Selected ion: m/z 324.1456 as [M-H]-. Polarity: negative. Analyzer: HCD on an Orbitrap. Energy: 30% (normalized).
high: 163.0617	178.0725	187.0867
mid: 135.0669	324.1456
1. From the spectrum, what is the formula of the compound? C17H19N5O2
2. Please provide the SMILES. Cc1cc(-c2nnc(NC(=O)Cc3ccc(C)c(C)c3)o2)n(C)n1
